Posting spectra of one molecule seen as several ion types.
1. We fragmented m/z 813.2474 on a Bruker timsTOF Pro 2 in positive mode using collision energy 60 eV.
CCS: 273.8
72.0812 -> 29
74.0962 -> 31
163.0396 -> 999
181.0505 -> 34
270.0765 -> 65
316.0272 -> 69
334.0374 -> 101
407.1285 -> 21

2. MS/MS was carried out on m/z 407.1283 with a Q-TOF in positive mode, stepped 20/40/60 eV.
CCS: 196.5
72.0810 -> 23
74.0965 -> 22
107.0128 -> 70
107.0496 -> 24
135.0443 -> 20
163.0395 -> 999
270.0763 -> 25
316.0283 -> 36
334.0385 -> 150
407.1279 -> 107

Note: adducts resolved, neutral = 406.1201 from 813.2474 as [2M+H]+; 406.1210 from 407.1283 as [M+H]+.
formula: C19H22N2O6S
fragments: from the [M+H]+ precursor, 334.0385 C15H12NO6S+, 316.0283 C15H10NO5S+, 163.0395 C9H7O3+, 107.0128 C6H3O2+
smiles: CCN(CC)S(=O)(=O)c1ccc(O)c(NC(=O)c2cccc3c2OCCO3)c1
name: N-[5-(diethylsulfamoyl)-2-hydroxyphenyl]-2,3-dihydro-1,4-benzodioxine-5-carboxamide
